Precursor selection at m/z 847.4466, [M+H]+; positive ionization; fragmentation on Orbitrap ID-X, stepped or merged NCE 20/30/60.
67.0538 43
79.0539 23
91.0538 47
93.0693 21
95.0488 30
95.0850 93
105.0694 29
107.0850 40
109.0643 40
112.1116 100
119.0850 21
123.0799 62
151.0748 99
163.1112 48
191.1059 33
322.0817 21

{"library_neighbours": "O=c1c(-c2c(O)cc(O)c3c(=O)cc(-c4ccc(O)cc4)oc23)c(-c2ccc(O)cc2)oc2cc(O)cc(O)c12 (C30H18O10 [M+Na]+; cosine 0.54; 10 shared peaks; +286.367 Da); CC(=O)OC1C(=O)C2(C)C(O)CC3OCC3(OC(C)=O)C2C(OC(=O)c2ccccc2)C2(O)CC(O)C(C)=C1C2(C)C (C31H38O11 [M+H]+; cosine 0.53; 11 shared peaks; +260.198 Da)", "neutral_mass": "846.4415", "formula": "C46H62N4O11", "fragments": "119.0850 C9H11+; 112.1116 C7H14N+; 107.0850 C8H11+; 95.0850 C7H11+; 93.0693 C7H9+; 79.0539 C6H7+; 67.0538 C5H7+", "class": "Phenylpropanoids and polyketides > Macrolactams", "name": "Rifabutin", "smiles": "COC1C=COC2(C)Oc3c(C)c(O)c4c(c3C2=O)C2=NC3(CCN(CC(C)C)CC3)NC2=C(NC(=O)C(C)=CC=CC(C)C(O)C(C)C(O)C(C)C(OC(C)=O)C1C)C4=O"}
